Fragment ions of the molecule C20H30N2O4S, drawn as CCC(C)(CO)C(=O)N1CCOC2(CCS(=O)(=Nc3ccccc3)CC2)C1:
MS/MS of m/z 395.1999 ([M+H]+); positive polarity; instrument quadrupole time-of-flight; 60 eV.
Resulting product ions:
78.047;3.3  79.054;4.9  80.050;2.2  85.011;2.1  92.050;100.0  108.045;11.2  108.081;2.3  112.076;2.5  113.042;8.0  126.092;2.4  140.107;2.6  146.064;2.1  172.079;2.6  174.096;2.6
